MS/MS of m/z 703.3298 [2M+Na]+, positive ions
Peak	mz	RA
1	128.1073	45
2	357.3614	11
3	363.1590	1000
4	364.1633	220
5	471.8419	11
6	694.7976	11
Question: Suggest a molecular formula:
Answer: C19H21FN4O
Question: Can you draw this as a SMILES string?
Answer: O=C(Nc1c(F)cccc1N1CCCC1)c1ccc(NC2CC2)nc1
Question: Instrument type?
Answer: Bruker timsTOF Pro 2
Question: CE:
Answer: 60 eV
Question: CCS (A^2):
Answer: 275.1
